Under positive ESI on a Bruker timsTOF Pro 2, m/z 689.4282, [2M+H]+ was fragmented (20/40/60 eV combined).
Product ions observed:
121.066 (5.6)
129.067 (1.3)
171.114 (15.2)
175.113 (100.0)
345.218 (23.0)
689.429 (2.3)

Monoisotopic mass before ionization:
344.2100
Candidate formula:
C20H28N2O3
DBE:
8
Substructure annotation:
amide, lactam, methoxy, benzene ring
Report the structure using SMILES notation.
COc1ccc(C2(NC(=O)C3CC(=O)N(C(C)C)C3)CCCC2)cc1
